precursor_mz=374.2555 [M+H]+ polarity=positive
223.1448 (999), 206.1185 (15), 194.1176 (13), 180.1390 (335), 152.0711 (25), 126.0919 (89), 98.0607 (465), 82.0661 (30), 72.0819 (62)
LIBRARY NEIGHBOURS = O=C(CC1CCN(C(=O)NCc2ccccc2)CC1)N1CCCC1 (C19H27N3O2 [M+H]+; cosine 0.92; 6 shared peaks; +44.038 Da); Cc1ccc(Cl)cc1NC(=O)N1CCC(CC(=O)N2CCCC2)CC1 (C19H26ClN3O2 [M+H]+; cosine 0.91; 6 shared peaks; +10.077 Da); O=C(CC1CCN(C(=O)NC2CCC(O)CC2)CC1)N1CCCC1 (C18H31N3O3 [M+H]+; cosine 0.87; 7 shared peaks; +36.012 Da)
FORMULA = C20H31N5O2
PRECURSOR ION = C20H32N5O2+
RDBE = 8
SMILES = CC(C1CC1)n1cc(NC(=O)N2CCC(CC(=O)N3CCCC3)CC2)cn1
NAME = N-[1-(1-cyclopropylethyl)-1H-pyrazol-4-yl]-4-[2-oxo-2-(pyrrolidin-1-yl)ethyl]piperidine-1-carboxamide
INSTRUMENT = Bruker timsTOF Pro 2
COLLISION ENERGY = 40 eV
CCS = 198.1
